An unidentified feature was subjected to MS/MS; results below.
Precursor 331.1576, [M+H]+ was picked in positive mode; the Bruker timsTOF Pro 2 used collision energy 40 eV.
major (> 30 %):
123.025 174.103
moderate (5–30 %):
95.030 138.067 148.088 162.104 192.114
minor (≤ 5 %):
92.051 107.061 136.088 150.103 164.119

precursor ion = C17H20FN4O2+
formula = C17H19FN4O2
groups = amide, benzene ring, aryl fluoride
smiles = O=C(NCC1CCC(c2nc(C3CC3)n[nH]2)O1)c1ccccc1F
